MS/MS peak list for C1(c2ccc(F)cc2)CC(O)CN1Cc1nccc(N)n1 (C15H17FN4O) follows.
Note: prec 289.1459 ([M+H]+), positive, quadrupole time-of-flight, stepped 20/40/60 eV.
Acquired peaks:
[peak 96.0568 10; peak 109.0622 43; peak 110.0713 12; peak 115.0552 3; peak 122.0722 3; peak 123.0673 5; peak 135.0633 5; peak 146.0535 9; peak 146.0718 2; peak 147.0620 3; peak 148.0602 5; peak 149.0808 3; peak 150.0669 2; peak 161.0832 3; peak 162.0733 26; peak 163.0800 32; peak 167.0936 37; peak 254.1097 9; peak 271.1364 72; peak 289.1465 100]
CCS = 165.7
